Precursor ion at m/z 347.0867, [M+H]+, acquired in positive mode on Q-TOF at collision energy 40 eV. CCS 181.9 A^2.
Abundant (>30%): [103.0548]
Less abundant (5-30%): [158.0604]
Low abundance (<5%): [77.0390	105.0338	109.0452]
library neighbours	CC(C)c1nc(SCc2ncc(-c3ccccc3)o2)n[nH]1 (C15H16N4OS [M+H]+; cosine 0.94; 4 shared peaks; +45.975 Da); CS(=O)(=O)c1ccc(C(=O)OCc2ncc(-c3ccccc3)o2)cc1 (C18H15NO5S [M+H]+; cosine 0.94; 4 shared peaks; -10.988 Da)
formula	C17H15FN2O3S
fragments	158.0604 C10H8NO+; 77.0390 C6H5+
diagnostic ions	109.0452 = fluorobenzyl, 77.0390 = phenyl
smiles	Cc1ccc(F)cc1S(=O)(=O)NCc1ncc(-c2ccccc2)o1
